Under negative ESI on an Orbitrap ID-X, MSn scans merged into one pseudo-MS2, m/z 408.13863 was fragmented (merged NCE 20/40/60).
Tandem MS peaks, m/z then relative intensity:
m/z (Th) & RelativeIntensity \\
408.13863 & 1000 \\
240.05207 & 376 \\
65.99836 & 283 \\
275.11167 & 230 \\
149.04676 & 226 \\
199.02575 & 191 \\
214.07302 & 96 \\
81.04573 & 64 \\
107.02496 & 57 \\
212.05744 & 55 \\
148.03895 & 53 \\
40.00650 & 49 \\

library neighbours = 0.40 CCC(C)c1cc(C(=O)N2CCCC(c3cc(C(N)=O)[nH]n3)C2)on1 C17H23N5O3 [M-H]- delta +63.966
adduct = [M-H]-
neutral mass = 409.1474
candidate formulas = C20H25F2N3S2 (+0.3 ppm), C15H23N9OS2 (-1.9 ppm), C15H29ClN5O2PS (-2.2 ppm), C17H18F3N7O2 (-3.7 ppm); 73 CHNOPSFCl formulas within 5 ppm
formula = C17H18F3N7O2
precursor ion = C17H17F3N7O2-
fragments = 240.05207 C11H6N5O2-; 214.07302 C10H8N5O-; 81.04573 C4H5N2-
smiles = Cc1c(C(=O)N2CCN(CC(F)(F)F)CC2)cnn1-c1nn2cccc2c(=O)[nH]1
